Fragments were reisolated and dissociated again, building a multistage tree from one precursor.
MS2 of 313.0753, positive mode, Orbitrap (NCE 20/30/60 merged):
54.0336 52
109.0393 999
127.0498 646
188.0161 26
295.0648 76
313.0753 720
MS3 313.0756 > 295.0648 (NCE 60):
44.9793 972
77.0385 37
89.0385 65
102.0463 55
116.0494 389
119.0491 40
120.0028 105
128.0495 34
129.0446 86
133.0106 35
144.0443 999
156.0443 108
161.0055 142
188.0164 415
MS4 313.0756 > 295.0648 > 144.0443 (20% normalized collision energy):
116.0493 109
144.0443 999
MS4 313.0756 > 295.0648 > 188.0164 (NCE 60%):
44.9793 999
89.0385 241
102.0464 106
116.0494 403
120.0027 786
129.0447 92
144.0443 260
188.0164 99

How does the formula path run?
C15H13N4O2S+ -(H2O)-> C15H11N4OS+ -(C5H5N3)-> C10H6NOS+
ADDUCT	[M+H]+
FORMULA	C15H12N4O2S
SMILES	Cn1ccc(C(=O)Nc2nc3c(s2)COc2ccccc2-3)n1
